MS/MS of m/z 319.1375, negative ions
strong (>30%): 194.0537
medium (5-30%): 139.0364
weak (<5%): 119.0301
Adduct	[M-H]-
Formula	C16H18F2N4O
Precursor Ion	C16H17F2N4O-
Fragments	194.0537 C9H6F2N3-
Smiles	O=C(CCC1CCNC1)Nc1cc(-c2cc(F)cc(F)c2)[nH]n1
Name	N-[5-(3,5-difluorophenyl)-1H-pyrazol-3-yl]-3-(pyrrolidin-3-yl)propanamide
Instrument	Orbitrap ID-X
Collision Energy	NCE 60%
